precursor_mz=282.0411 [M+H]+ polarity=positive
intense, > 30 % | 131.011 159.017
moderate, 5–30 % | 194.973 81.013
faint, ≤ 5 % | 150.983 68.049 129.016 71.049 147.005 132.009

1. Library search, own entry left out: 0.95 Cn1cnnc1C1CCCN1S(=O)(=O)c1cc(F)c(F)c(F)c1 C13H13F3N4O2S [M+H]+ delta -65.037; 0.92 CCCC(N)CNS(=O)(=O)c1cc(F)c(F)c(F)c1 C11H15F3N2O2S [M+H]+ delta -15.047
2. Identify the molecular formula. C10H10F3NO3S
3. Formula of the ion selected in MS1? C10H11F3NO3S+
4. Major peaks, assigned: 194.973 C6H2F3O2S+; 150.983 C5H2F3S+; 131.011 C6H2F3+
5. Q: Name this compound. [1-(3,4,5-trifluorobenzenesulfonyl)azetidin-3-yl]methanol
6. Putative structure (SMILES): C(O)C1CN(S(=O)(=O)c2cc(F)c(F)c(F)c2)C1
7. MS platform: Bruker timsTOF Pro 2
8. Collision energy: 40 eV
9. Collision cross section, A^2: 151.5
